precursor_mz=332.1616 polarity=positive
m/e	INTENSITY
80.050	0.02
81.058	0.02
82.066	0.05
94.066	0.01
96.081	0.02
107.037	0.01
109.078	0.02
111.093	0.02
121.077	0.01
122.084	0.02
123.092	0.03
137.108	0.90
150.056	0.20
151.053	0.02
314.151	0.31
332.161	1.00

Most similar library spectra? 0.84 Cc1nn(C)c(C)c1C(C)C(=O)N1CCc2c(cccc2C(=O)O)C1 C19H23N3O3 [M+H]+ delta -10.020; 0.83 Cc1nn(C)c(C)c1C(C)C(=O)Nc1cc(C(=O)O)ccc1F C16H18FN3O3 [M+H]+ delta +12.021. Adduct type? [M+H]+. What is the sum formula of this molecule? C17H21N3O4. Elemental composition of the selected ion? C17H22N3O4+. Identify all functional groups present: carboxylic acid, amide, methoxy, benzene ring, pyrazole. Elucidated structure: COc1cc(NC(=O)C(C)c2c(C)nn(C)c2C)ccc1C(=O)O. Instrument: Bruker timsTOF Pro 2. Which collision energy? stepped 20/40/60 eV. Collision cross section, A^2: 181.5.
